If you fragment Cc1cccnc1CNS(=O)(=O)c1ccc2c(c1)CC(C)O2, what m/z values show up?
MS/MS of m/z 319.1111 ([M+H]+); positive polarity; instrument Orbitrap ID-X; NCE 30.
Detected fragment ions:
| m/z | rel. int. |
|---|---|
| 106.065 | 5 |
| 121.076 | 4 |
| 124.076 | 22 |
| 149.060 | 14 |
| 151.075 | 2 |
| 161.071 | 17 |
| 162.974 | 3 |
| 180.984 | 2 |
| 185.038 | 100 |
| 197.026 | 41 |
| 301.100 | 7 |
| 319.111 | 10 |
